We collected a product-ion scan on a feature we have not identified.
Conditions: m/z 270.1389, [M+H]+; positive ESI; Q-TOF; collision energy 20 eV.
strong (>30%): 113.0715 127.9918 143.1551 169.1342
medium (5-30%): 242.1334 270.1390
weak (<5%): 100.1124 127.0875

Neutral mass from [M+H]+: 270.1389 - 1.0073 = 269.1316 Da.
Even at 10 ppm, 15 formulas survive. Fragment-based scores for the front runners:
C11H19N5OS +2.2 ppm, 100%
C9H21FN3O3P +4.3 ppm, 100%
C13H20ClN3O +7.9 ppm, 77%
C12H20N3O2P +8.6 ppm, 77%
Tied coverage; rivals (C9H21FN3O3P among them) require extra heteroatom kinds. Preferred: C11H19N5OS, +2.2 ppm, RDBE 5.
Interpretation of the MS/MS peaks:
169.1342 C9H17N2O+, loss of C2H3N3S
143.1551 C8H19N2+, loss of C3HN3OS
127.9918 C3H2N3OS+, loss of C8H18N2
113.0715 C5H9N2O+, loss of C6H11N3S
All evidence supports C11H19N5OS with the connectivity CC(C)C1CN(C)CCN1C(=O)Nc1cnns1.
